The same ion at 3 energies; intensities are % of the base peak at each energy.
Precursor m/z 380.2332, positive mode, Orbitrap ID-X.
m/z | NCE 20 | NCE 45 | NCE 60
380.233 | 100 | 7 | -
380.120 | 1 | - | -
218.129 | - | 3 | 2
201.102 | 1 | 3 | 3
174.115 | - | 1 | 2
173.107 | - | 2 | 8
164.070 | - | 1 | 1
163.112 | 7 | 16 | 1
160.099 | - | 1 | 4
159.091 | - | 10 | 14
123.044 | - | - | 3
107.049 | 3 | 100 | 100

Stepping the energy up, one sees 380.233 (C23H30N3O2+) lose its lead to 107.049 (C7H7O+).
1. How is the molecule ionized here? [M+H]+
2. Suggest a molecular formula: C23H29N3O2
3. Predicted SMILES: CCCCOc1ccc(CNC(=O)CCc2ccc3nc(CC)[nH]c3c2)cc1
4. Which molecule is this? N-[(4-BUTOXYPHENYL)METHYL]-3-(2-ETHYL-1H-1,3-BENZODIAZOL-5-YL)PROPANAMIDE
